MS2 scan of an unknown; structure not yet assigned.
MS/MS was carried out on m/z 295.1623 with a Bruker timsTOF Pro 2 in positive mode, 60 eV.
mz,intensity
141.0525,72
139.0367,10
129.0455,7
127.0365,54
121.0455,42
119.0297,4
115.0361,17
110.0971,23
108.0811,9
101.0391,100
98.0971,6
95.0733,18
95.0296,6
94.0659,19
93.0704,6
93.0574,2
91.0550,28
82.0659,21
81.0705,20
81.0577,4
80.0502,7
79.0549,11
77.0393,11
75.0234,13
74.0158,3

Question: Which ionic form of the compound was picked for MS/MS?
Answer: [M+H]+
Question: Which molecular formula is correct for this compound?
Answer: C16H20F2N2O
Question: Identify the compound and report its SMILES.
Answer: O=C(CCc1cccc(F)c1F)NC1CC12CCNCC2
Question: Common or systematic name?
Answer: N-{6-azaspiro[2.5]octan-1-yl}-3-(2,3-difluorophenyl)propanamide
